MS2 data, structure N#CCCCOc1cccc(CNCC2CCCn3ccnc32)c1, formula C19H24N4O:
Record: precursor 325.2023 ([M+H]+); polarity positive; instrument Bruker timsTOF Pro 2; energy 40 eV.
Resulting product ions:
81.0449 6 C4H5N2+; 107.0497 4 C7H7O+; 117.0701 4 C9H9+; 118.0663 5 C8H8N+; 121.0768 6 C7H9N2+; 122.0838 6 C7H10N2+; 123.0920 100 C7H11N2+; 133.0529 9; 135.0923 9 C8H11N2+; 145.0654 9 C10H9O+; 146.0605 18 C9H8NO+; 157.0646 5 C11H9O+; 159.0684 6; 174.0922 46 C11H12NO+; 203.1187 4 C12H15N2O+; 296.1759 4 C18H22N3O+; 325.2022 3 C19H25N4O+
Ion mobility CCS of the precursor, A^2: 174.1
